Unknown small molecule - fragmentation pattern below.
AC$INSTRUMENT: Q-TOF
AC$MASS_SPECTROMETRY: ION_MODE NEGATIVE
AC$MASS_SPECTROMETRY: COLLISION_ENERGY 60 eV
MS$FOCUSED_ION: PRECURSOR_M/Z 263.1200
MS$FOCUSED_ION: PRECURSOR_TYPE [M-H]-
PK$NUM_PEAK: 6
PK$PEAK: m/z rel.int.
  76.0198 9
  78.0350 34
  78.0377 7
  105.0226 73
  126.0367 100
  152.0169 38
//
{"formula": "C14H17FN2O2", "smiles": "OC1(CNc2nc3c(F)cccc3o2)CCCCC1"}
